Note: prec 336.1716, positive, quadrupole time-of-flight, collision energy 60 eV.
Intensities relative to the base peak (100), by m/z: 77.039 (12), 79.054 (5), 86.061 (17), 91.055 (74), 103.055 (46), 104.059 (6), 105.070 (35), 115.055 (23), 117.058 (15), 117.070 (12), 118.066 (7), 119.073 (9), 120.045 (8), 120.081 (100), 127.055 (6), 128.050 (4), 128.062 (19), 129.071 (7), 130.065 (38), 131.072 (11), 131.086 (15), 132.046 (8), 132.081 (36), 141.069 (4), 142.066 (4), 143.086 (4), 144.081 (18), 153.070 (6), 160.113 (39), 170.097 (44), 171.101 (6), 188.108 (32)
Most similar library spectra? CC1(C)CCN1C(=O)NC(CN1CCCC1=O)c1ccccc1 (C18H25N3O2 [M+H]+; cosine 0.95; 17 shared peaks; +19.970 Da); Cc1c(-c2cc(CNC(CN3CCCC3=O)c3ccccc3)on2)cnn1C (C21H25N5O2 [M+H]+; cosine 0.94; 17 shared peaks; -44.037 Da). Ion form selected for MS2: [M+H]+. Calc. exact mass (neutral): 335.1634. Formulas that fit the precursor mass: C9H24ClF2N7O2 (-1.4 ppm), C12H23ClFN7O (+2.0 ppm), C19H26ClNO2 (-2.6 ppm), C20H21N3O2 (+2.8 ppm); 36 CHNOPSFCl formulas within 10 ppm. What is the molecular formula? C20H21N3O2. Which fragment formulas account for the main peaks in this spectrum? 170.097 C12H12N+, 160.113 C11H14N+, 132.081 C9H10N+, 130.065 C9H8N+, 120.081 C8H10N+, 105.070 C8H9+, 103.055 C8H7+, 91.055 C7H7+. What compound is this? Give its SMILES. C1CCN(CC(NCc2nc3ccccc3o2)c2ccccc2)C1=O.
